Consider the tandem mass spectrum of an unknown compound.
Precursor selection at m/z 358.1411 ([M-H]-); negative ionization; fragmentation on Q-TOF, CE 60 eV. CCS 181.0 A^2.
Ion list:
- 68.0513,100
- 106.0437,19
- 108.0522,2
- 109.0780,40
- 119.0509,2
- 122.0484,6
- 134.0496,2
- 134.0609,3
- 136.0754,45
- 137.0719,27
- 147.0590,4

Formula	C18H21N3O5
Smiles	Cc1nn(C)c(=O)c(C(=O)NCCc2ccc(OCC(=O)O)cc2)c1C
